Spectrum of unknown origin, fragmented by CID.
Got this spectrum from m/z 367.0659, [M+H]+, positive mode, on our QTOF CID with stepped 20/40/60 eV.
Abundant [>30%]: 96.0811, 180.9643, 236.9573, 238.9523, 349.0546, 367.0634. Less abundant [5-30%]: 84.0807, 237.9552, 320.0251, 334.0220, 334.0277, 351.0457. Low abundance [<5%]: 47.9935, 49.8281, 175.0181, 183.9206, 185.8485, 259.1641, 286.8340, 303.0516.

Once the [M+H]+ adduct is accounted for, M = 367.0659 - 1.0073 = 366.0586 Da.
Elemental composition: C16H19BrN2O3, +2.0 ppm, RDBE 8.
Main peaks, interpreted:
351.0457 C16H18BrNO3+, loss of H2N
349.0546 C16H18BrN2O2+, loss of water (H2O)
334.0220 C16H15BrO3+, loss of H5N2
303.0516 C15H16BrN2+, loss of CH4O3
180.9643 C8H6Br+, loss of C8H14N2O3
96.0811 C6H10N+, loss of C10H10BrNO3
84.0807 C5H10N+, loss of C11H10BrNO3; tetrahydropyridinium (piperidine type)
Possible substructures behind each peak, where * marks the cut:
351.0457 *CC1(O)CCN(C(=O)c2cc3cc(C)cc(Br)c3o2)CC1
349.0546 *C1(CN)CCN(C(=O)c2cc3cc(C)cc(Br)c3o2)CC1
Answer: C16H19BrN2O3, Cc1cc(Br)c2oc(C(=O)N3CCC(O)(CN)CC3)cc2c1
